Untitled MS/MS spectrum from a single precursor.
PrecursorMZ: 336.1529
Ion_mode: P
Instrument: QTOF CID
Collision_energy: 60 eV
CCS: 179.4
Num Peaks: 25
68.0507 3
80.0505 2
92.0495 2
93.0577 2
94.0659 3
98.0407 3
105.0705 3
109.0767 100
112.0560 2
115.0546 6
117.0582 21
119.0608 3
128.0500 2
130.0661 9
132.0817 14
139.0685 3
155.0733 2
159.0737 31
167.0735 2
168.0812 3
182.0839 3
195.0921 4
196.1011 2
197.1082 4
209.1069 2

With [M+H]+ as the ion type, we get M = 336.1529 - 1.0073 = 335.1456.
Neutral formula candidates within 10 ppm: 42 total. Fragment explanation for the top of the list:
C10H19F2N9S +1.2 ppm, 99%
C18H23FNO2P +1.7 ppm, 100%
C17H19F2N3O2 +3.3 ppm, 100%
Fragment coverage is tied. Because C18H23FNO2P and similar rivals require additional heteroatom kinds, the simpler C17H19F2N3O2 is chosen (+3.3 ppm; RDBE 9).
Interpretation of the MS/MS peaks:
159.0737 C7H9F2N2+, loss of C10H11NO2
119.0608 C7H7N2+, loss of C10H13F2NO2
115.0546 C9H7+, loss of C8H13F2N3O2
The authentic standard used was 2-[1-(difluoromethyl)-3,5-dimethyl-1H-pyrazol-4-yl]-1-[3-(hydroxymethyl)-2,3-dihydro-1H-indol-1-yl]ethan-1-one, C17H19F2N3O2, SMILES Cc1nn(C(F)F)c(C)c1CC(=O)N1CC(CO)c2ccccc21.
